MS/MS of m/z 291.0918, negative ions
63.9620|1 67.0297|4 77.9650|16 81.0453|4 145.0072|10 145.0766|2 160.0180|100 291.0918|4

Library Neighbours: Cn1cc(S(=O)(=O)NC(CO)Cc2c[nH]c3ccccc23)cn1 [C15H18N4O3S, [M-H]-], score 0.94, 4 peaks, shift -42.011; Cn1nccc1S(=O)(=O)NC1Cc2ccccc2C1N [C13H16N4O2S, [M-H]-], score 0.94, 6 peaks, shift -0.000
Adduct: [M-H]-
Formula: C13H16N4O2S
Groups: primary amine, sulfonamide, benzene ring, imidazole
Smiles: Cn1cnc(S(=O)(=O)NC2Cc3ccccc3C2N)c1
Instrument: Orbitrap ID-X
Collision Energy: NCE 45%
